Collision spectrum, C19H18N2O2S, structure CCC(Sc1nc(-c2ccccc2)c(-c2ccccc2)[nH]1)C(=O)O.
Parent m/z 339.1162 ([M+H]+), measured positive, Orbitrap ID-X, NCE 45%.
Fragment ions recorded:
large, >30% | 193.0885 252.0714 [C15H12N2S+]
medium, 5-30% | 251.0637 [C15H11N2S+] 253.0792 [C15H13N2S+] 293.1107 [C18H17N2S+]
